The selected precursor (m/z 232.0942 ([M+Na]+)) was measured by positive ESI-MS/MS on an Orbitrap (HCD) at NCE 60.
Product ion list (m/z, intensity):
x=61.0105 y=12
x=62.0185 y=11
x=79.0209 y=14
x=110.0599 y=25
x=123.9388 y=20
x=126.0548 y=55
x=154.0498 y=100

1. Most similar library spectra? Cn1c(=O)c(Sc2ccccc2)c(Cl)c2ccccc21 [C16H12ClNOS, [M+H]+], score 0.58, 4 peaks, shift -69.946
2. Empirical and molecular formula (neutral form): C11H15NO3
3. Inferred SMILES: CCOCCOc1ccccc1C(N)=O
4. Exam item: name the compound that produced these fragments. Etosalamide
